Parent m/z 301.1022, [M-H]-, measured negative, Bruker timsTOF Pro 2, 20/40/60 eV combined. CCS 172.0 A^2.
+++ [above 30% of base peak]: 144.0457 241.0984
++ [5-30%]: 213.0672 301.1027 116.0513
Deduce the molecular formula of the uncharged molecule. C16H18N2O2S. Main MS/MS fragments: 241.0984 C14H13N2O2-, 213.0672 C12H9N2O2-, 144.0457 C9H6NO-, 116.0513 C8H6N-. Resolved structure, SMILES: CC1(C)CN(C(=O)c2cc3ccccc3c(=O)[nH]2)CCS1.
